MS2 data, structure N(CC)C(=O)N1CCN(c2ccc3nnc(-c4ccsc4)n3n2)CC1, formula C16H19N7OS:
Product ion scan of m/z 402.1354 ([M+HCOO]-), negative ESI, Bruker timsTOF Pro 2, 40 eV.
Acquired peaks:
intense (30-100%) | 201.024 [C9H5N4S-]
moderate (5-30%) | 216.030, 285.089, 285.093 [C13H13N6S-], 285.098
CCS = 199.8
